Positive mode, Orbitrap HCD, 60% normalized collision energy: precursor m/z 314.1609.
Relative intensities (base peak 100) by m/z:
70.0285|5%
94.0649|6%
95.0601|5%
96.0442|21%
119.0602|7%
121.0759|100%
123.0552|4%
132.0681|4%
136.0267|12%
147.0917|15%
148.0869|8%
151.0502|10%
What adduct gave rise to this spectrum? [M+H]+. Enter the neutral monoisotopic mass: 313.1539. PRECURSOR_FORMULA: C16H20N5O2+. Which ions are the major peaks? 151.0502 C7H7N2O2+; 147.0917 C9H11N2+; 136.0267 C6H4N2O2+; 121.0759 C7H9N2+; 96.0442 C5H6NO+. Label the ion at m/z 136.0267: C6H4N2O2+. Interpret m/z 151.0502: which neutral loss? C9H13N3. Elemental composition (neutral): C16H19N5O2. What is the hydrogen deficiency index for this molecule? 10. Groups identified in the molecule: methoxy; aniline nitrogen; urea; pyridine; piperazine. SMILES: COc1ncccc1NC(=O)N1CCN(c2ccccn2)CC1.
